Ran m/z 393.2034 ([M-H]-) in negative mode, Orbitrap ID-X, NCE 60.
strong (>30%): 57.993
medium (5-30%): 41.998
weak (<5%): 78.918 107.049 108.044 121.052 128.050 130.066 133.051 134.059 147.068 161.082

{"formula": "C21H26N6O2", "diagnostic_ions": "41.998 = cyanate", "groups": "amide, secondary amine, benzene ring, indole, piperidine, pyrimidine", "smiles": "Cn1cc(CNCC2CCN(c3ncc(C(=O)NO)cn3)CC2)c2ccccc21", "name": "Quisinostat"}
